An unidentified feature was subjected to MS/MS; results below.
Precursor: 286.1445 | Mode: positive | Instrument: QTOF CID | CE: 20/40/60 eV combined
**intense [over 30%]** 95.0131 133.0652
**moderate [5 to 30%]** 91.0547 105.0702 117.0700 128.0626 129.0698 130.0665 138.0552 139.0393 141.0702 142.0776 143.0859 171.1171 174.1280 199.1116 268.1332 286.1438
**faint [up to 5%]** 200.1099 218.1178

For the [M+H]+ case the neutral comes to 286.1445 - 1.0073 = 285.1372 Da.
The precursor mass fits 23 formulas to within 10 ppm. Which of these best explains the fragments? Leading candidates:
C17H19NO3 +2.6 ppm, 95%
C11H20N5O2P +6.2 ppm, 82%
C10H16FN7O2 +8.0 ppm, 89%
Fragments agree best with C17H19NO3, which has 9 rings plus double bonds and a +2.6 ppm error.
Explaining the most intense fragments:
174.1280 C12H16N+, loss of C5H4O3
143.0859 C11H11+, loss of C6H9NO3
141.0702 C11H9+, loss of C6H11NO3
139.0393 C7H7O3+, loss of C10H13N
133.0652 C9H9O+, loss of C8H11NO2
130.0665 C9H8N+, loss of C8H12O3
129.0698 C10H9+, loss of C7H11NO3
128.0626 C10H8+, loss of C7H12NO3
95.0131 C5H3O2+, loss of C12H17NO
Fragment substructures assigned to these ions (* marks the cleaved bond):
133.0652 *OC(*)c1ccc(CC)cc1
129.0698 *CC(*)c1ccc(CC)cc1
95.0131 *C(=O)c1ccco1
Spectrum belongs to 2-(4-ethylphenyl)-4-(furan-2-carbonyl)morpholine (C17H19NO3); structure given as CCc1ccc(C2CN(C(=O)c3ccco3)CCO2)cc1.
